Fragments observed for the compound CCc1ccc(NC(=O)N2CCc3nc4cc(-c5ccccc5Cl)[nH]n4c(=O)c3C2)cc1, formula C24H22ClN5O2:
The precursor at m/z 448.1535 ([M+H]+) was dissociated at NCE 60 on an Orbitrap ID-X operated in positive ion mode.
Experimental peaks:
m/z (Th)	rel. int.	label
80.0490	0.158
92.0490	0.170	C6H6N+
96.0439	0.123
165.0661	0.276
177.0214	0.125
221.0949	0.594
228.0578	0.125
230.0483	0.249	C12H9ClN3+
244.0638	0.132	C13H11ClN3+
256.0605	0.299
272.0593	1.000
284.0596	0.626
